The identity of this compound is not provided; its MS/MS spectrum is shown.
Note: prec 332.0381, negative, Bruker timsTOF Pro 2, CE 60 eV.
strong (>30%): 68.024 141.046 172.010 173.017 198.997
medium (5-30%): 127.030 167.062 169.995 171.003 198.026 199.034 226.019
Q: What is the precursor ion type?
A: [M-H]-
Q: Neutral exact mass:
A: 333.0451
Q: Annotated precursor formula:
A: C14H11ClN5OS-
Q: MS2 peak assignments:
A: 173.017 C9H5N2S-, 172.010 C9H4N2S-, 68.024 C2H2N3-
Q: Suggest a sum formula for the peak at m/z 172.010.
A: C9H4N2S-
Q: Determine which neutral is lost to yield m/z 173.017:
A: C5H6ClN3O
Q: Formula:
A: C14H12ClN5OS
Q: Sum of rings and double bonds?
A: 11
Q: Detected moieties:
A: amide, pyridine, thiophene, aryl chloride
Q: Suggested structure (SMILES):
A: CC(C(=O)Nc1cccnc1-c1ccc(Cl)s1)n1cncn1
